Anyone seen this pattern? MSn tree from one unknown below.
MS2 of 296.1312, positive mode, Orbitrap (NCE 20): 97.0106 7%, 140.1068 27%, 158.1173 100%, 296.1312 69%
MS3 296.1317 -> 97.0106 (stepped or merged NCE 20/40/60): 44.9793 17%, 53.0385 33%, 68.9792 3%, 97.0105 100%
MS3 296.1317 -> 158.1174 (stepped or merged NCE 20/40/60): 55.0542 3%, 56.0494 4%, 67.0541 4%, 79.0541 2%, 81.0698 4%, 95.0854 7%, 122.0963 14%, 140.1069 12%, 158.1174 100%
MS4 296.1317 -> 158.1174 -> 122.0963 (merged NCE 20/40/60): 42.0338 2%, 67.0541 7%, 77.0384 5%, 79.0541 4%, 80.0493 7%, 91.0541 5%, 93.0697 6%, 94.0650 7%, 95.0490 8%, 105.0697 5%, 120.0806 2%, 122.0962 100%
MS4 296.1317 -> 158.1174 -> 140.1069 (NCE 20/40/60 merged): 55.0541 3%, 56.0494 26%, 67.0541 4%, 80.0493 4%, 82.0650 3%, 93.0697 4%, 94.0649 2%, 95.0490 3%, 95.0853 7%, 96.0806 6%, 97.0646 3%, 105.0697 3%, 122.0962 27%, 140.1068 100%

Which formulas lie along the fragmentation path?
C15H22NO3S+ -(C10H17NO3)-> C5H5S+
C15H22NO3S+ -(C7H6OS)-> C8H16NO2+ -(H4O2)-> C8H12N+
C15H22NO3S+ -(C7H6OS)-> C8H16NO2+ -(H2O)-> C8H14NO+
ADDUCT: [M+H]+
FORMULA: C15H21NO3S
SMILES: O=C(O)CCC1CCN(C(=O)CCc2cccs2)CC1
